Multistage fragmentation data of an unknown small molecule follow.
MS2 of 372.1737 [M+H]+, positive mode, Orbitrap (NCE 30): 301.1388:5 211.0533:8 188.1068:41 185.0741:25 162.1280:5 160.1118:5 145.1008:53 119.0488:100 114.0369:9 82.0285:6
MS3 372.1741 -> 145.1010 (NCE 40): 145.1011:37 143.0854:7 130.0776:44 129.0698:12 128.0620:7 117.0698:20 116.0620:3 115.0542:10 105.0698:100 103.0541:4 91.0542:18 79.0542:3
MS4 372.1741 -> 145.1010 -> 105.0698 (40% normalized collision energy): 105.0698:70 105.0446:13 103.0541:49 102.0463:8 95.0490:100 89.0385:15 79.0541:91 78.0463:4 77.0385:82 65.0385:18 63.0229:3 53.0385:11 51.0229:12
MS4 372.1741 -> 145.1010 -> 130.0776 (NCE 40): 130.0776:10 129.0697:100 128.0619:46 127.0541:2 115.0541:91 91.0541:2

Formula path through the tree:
C20H26N3O2S+ -(C9H13N3O2S)-> C11H13+ -(C3H4)-> C8H9+
C20H26N3O2S+ -(C9H13N3O2S)-> C11H13+ -(CH3)-> C10H10+
Top-ranked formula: C20H25N3O2S
Putative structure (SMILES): CCNC(=O)c1cc(NC(=O)N2CCCC2c2cccc(C)c2)c(C)s1
